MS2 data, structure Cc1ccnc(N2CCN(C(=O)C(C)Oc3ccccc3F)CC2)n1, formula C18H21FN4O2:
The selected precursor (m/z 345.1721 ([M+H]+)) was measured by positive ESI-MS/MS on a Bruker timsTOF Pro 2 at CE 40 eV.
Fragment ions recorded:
91.0549, Intensität 16
99.0686, Intensität 11
109.0459, Intensität 12 C7H6F+
110.0718, Intensität 43 C5H8N3+
111.0614, Intensität 14 C7H8F+
122.0722, Intensität 62
134.0721, Intensität 100
136.0878, Intensität 100
139.0562, Intensität 88 C8H8FO+
162.1034, Intensität 35
177.1144, Intensität 18
179.1294, Intensität 15 C9H15N4+
